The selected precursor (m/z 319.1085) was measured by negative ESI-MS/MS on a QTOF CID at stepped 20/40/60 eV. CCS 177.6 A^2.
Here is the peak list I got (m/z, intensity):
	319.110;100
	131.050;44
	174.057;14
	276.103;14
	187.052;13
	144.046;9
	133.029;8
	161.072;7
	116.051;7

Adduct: [M-H]-. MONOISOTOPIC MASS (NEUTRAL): 320.1161. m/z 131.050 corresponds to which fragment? C9H7O-. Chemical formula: C19H16N2O3. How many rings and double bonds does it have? 13. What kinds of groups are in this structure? amide; benzene ring; furan. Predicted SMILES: Cc1oc2ccccc2c1C(=O)N1c2ccccc2CC1C(N)=O.
